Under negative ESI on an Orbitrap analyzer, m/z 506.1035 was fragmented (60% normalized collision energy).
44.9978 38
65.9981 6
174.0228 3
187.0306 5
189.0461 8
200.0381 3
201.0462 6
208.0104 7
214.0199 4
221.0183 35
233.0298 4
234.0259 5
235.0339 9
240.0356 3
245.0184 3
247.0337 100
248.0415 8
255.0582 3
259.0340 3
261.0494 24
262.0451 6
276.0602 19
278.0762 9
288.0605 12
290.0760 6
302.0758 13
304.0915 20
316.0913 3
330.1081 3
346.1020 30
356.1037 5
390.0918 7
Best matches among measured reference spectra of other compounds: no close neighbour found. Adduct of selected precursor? [M+HCOO]-. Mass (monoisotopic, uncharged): 461.1057. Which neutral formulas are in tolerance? C24H25ClFNOS2 (+0.6 ppm), C21H20FN3O6S (-0.8 ppm), C16H21ClFN7O4S (+1.0 ppm), C12H21ClFN7O9 (-4.4 ppm), C14H24Cl2F2N7O2P (-4.6 ppm); 164 CHNOPSFCl formulas within 5 ppm. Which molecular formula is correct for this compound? C21H20FN3O6S. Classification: Organoheterocyclic compounds > Quinolines and derivatives > Quinoline carboxylic acids. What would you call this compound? Prulifloxacin. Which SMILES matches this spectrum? Cc1oc(=O)oc1CN1CCN(c2cc3c(cc2F)c(=O)c(C(=O)O)c2n3C(C)S2)CC1.
